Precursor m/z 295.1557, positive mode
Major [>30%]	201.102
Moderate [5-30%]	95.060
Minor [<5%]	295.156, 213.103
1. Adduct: [M+H]+
2. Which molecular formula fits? C17H18N4O
3. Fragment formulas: 213.103 C13H13N2O+; 201.102 C12H13N2O+; 95.060 C5H7N2+
4. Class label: Indoles and derivatives / N-alkylindoles
5. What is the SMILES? Cc1[nH]cnc1CN1CCc2c(c3ccccc3n2C)C1=O
6. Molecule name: alosetron
7. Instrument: Orbitrap ID-X
8. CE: NCE 20
